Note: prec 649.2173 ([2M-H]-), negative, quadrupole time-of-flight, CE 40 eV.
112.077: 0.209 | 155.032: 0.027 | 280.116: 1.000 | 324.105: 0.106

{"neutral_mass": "325.1126", "formula": "C16H17F2NO4", "fragments": "280.116 C15H16F2NO2-; 112.077 C6H10NO-", "rdbe": "8", "smiles": "O=C(O)C1(C(=O)NC2COc3c(F)cc(F)cc3C2)CCCC1"}
